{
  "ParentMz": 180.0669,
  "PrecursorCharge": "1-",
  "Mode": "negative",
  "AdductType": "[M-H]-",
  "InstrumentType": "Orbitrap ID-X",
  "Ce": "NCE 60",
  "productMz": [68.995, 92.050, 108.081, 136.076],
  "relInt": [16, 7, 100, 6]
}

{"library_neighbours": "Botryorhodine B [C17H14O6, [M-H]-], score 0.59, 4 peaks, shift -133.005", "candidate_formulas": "C9H11NO3 (+1.6 ppm), C7H13F2NS (+2.8 ppm), C6H12FNO4 (-4.7 ppm)", "formula": "C9H11NO3", "precursor_ion": "C9H10NO3-", "fragments": "136.076 C8H10NO-, 108.081 C7H10N-, 92.050 C6H6N-", "rdbe": "5", "smiles": "CC(C)c1cc(C(=O)O)cc(=O)[nH]1"}
